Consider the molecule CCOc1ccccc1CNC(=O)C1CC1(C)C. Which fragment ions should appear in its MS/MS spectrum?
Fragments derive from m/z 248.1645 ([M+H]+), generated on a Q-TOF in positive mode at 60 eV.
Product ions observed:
91.054: 1000 [C7H7+],
77.039: 719 [C6H5+],
107.049: 267 [C7H7O+],
79.055: 227 [C6H7+],
65.039: 142 [C5H5+],
115.055: 70 [C9H7+],
105.069: 36 [C8H9+]
CCS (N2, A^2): 157.1
